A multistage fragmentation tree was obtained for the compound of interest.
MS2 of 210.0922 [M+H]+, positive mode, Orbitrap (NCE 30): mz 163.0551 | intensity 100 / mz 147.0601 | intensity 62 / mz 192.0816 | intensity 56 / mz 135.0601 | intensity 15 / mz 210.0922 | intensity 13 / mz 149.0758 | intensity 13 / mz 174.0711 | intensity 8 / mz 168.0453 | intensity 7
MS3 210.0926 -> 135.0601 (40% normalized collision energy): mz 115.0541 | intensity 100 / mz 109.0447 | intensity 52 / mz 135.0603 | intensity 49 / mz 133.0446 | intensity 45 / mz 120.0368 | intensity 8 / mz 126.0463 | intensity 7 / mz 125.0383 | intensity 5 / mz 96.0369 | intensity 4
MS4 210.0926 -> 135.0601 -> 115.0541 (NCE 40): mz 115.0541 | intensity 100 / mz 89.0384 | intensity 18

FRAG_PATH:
C11H13FNO2+ -(C2H5NO2)-> C9H8F+ -(FH)-> C9H7+
Formula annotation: C11H12FNO2
Any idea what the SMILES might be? O=C(O)C1CNCC1c1cccc(F)c1
